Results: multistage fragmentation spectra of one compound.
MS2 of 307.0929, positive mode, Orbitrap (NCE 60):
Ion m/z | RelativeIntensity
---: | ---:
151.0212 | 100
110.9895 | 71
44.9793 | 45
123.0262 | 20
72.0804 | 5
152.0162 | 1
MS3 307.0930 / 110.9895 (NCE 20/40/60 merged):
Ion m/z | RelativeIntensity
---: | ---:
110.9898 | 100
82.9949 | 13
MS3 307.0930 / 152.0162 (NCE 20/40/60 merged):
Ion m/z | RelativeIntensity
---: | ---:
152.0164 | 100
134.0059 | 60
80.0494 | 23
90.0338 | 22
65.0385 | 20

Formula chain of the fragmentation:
C15H19N2OS2+, minus C8H13NS gives C7H6NOS+
1. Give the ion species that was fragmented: [M+H]+
2. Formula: C15H18N2OS2
3. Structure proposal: c1cccc(C(=O)Nc2nc(C(C)(C)C)cs2)c1SC
